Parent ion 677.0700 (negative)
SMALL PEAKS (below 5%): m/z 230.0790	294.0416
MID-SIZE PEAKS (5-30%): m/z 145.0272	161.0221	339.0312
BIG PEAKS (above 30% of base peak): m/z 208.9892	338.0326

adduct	[2M-H]-
formula	C12H12F3NO5S
precursor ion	C24H23F6N2O10S2-
fragments	145.0272 C7H4F3-
smiles	O=C(O)C1COCCN1S(=O)(=O)c1ccc(C(F)(F)F)cc1
instrument	Bruker timsTOF Pro 2
collision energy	stepped 20/40/60 eV
ccs	239.5
